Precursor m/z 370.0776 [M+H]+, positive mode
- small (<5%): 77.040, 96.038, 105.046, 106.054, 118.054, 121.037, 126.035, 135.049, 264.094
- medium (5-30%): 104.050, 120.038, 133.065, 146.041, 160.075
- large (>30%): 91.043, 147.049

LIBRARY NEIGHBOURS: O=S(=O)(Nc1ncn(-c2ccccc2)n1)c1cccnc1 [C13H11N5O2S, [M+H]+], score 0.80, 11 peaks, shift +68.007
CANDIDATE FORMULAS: C17H12FN5O2S (+2.0 ppm), C16H17ClFN3O2S (-2.9 ppm), C20H11N5OS (+5.1 ppm), C16H17Cl2F4N (+7.9 ppm), C11H17ClFN5O4S (+8.0 ppm); 139 CHNOPSFCl formulas within 10 ppm
FORMULA: C17H12FN5O2S
FRAGMENTS: 146.041 C9H5FN+
RDBE: 14
SMILES: c1(S(=O)(=O)Nc2ncn(-c3ccccc3)n2)cnc2ccc(F)cc2c1
INSTRUMENT: Bruker timsTOF Pro 2
COLLISION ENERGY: 60 eV
CCS: 188.7
